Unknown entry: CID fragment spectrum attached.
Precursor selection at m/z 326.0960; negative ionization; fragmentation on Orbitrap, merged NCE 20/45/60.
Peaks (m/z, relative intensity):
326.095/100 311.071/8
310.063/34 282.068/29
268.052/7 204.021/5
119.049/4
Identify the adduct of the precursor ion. [M-H]-
What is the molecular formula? C17H17N3O2S
2D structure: CC1(C)Cc2c(sc3nc(-c4ccccc4)n(N)c(=O)c23)CO1
